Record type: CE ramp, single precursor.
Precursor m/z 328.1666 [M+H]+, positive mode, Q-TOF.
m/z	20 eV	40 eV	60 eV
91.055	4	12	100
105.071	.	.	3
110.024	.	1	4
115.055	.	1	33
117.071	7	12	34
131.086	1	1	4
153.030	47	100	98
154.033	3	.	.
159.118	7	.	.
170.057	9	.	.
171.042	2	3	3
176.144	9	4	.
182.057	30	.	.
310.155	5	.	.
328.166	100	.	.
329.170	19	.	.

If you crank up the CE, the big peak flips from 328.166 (C18H22N3O3+) to 91.055 (C7H7+).
1. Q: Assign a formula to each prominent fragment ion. 182.057 C7H8N3O3+, 153.030 C6H5N2O3+, 117.071 C9H9+, 115.055 C9H7+, 91.055 C7H7+
2. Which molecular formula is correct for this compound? C18H21N3O3
3. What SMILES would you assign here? Cn1cc(C(=O)N2CCCC2CCc2ccccc2)c(=O)[nH]c1=O
